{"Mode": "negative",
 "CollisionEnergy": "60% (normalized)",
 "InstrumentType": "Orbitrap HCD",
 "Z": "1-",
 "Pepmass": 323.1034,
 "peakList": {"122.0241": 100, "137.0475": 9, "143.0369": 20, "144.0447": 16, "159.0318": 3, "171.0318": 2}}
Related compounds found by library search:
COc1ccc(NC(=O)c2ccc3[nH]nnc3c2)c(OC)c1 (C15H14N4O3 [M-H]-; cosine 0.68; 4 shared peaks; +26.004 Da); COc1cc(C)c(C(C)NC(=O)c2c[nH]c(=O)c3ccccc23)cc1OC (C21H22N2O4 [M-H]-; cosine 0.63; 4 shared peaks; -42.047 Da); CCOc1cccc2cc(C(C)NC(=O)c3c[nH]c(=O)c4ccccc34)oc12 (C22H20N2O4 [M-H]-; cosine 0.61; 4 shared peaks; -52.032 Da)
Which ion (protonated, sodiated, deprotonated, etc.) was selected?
[M-H]-
Candidate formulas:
C16H18F2N2OS (-0.4 ppm), C15H20ClF3O2 (+0.9 ppm), C18H16N2O4 (-1.0 ppm), C12H17N6O3P (+2.2 ppm); 31 CHNOPSFCl formulas within 5 ppm
Write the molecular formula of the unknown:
C18H16N2O4
Which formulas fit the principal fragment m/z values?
144.0447 C9H6NO-; 143.0369 C9H5NO-; 137.0475 C7H7NO2-
Structure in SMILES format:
COc1ccc(NC(=O)c2c[nH]c3ccccc3c2=O)c(OC)c1
